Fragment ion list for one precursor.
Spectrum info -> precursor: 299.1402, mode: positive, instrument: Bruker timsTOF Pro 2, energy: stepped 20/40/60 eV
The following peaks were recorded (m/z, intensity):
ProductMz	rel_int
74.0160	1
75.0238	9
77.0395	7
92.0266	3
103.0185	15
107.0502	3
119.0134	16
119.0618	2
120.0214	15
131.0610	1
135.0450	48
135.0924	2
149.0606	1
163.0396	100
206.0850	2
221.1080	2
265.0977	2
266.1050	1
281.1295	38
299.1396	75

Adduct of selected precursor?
[M+H]+
Uncharged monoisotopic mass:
298.1317
Precursor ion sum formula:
C17H19N2O3+
Major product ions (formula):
281.1295 C17H17N2O2+; 163.0396 C9H7O3+; 135.0450 C8H7O2+
How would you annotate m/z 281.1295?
C17H17N2O2+
Which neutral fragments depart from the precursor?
H2O (water) to 281.1295
Substructure-indicative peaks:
77.0395 = phenyl
Candidate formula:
C17H18N2O3
DBE:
10
Which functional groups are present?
ester; amide; methoxy; aniline nitrogen; benzene ring
Enter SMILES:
O(C)C(=O)c1cccc(C(=O)Nc2ccccc2N(C)C)c1
